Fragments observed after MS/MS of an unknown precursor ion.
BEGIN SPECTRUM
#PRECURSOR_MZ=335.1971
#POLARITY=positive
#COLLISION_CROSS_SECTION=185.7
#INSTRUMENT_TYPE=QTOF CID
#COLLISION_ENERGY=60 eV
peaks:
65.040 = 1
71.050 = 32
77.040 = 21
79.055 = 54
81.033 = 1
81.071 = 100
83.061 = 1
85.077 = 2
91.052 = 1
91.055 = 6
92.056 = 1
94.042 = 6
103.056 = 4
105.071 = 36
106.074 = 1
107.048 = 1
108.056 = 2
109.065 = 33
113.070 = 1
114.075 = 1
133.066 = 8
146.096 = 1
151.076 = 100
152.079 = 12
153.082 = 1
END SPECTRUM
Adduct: [M+H]+. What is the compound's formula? C18H26N2O4. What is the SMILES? Cc1oc(C(C)C)cc1C(=O)N1CCN(C(=O)C2CCCO2)CC1. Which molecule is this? 1-[2-methyl-5-(propan-2-yl)furan-3-carbonyl]-4-(oxolane-2-carbonyl)piperazine.
